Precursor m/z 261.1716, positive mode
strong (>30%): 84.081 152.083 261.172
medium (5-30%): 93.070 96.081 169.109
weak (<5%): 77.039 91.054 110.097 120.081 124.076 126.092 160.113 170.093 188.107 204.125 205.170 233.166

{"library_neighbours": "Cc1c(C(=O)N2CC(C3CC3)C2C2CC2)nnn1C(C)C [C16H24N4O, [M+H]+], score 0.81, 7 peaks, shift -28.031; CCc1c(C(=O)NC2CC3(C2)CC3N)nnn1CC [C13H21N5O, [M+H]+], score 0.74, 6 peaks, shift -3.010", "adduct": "[M+H-NH3]+", "formula": "C14H23N5O", "precursor_ion": "C14H21N4O+", "fragments": "169.109 C7H13N4O+; 152.083 C7H10N3O+; 96.081 C6H10N+; 93.070 C7H9+; 84.081 C5H10N+", "groups": "amide; primary amine", "smiles": "CCc1c(C(=O)NC2CC(N)C23CCC3)nnn1CC", "instrument": "Bruker timsTOF Pro 2", "collision_energy": "20 eV", "ccs": "159.5"}
